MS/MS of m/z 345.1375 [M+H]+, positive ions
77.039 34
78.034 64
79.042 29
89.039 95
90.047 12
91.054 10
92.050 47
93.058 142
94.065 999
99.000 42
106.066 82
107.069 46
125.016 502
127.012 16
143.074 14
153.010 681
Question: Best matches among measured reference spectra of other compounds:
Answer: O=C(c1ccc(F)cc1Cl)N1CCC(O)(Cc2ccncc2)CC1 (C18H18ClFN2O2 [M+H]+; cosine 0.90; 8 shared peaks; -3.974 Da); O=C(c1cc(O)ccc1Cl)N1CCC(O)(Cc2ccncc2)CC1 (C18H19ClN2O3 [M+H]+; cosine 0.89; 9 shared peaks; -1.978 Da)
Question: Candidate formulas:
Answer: C19H21ClN2O2 (+3.1 ppm), C11H26Cl2N6S (-4.2 ppm), C13H22F2O8 (+5.7 ppm); 72 CHNOPSFCl formulas within 10 ppm
Question: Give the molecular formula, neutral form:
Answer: C19H21ClN2O2
Question: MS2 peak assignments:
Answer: 153.010 C8H6ClO+; 125.016 C7H6Cl+; 94.065 C6H8N+; 93.058 C6H7N+; 89.039 C7H5+
Question: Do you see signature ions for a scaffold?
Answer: 125.016 = chlorobenzyl; 77.039 = phenyl
Question: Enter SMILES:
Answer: C1(O)(Cc2ccncc2)CCN(C(=O)c2ccc(C)cc2Cl)CC1
Question: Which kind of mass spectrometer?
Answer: Bruker timsTOF Pro 2
Question: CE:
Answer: 60 eV
Question: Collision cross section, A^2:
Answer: 189.8
